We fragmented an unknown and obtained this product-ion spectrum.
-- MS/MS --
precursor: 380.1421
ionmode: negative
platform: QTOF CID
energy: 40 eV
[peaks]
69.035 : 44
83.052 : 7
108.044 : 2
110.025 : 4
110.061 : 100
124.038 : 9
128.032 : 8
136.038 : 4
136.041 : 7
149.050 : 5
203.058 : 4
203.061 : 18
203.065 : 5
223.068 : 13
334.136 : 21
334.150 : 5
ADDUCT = [M+HCOO]-
FORMULA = C17H19F2N3O2
SMILES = Cc1noc(C)c1CC(=O)NC1CCN(c2ccc(F)cc2F)C1
NAME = N-[1-(2,4-difluorophenyl)pyrrolidin-3-yl]-2-(3,5-dimethyl-1,2-oxazol-4-yl)acetamide
